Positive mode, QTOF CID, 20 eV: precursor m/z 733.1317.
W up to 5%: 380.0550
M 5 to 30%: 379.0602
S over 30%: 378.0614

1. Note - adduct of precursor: [2M+Na]+
2. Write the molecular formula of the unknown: C13H16F3NO5S
